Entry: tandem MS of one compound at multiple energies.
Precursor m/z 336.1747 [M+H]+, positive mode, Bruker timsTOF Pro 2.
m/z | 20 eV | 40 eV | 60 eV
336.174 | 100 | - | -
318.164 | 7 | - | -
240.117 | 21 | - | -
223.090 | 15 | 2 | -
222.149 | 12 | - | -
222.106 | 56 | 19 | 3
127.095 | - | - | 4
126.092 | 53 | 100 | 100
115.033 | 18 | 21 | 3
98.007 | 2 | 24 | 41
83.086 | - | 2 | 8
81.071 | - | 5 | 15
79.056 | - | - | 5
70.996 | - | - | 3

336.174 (C17H26N3O2S+) rules the low-energy spectrum, and 126.092 (C7H12NO+) rules the high-energy one.
Exercise: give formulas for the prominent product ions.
240.117 C11H18N3OS+, 223.090 C11H15N2OS+, 222.149 C13H20NO2+, 222.106 C11H16N3S+, 126.092 C7H12NO+, 115.033 C4H7N2S+, 98.007 C4H4NS+, 81.071 C6H9+
From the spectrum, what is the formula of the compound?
C17H25N3O2S
Compound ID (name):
4-cyclopentaneamido-N-[(1,3-thiazol-4-yl)methyl]cyclohexane-1-carboxamide
Molecular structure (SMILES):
O=C(NCc1cscn1)C1CCC(NC(=O)C2CCCC2)CC1
